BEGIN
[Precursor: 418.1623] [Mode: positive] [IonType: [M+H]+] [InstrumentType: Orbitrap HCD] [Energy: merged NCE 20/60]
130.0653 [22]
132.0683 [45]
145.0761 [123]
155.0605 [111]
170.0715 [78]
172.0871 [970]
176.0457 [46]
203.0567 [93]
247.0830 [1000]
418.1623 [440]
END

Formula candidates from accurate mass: C21H19N7O3 (+0.2 ppm), C13H20F5N7O3 (+0.6 ppm), C11H25FN7O7P (+3.1 ppm), C12H25ClF5N5O3 (-3.8 ppm); 71 CHNOPSFCl formulas within 5 ppm
Which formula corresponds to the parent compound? C21H19N7O3
Formula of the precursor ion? C21H20N7O3+
Candidate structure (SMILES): Nc1ccc(-c2cccc(C(=O)Nc3cnc4nc(N5CCOCC5)oc4c3)n2)cn1
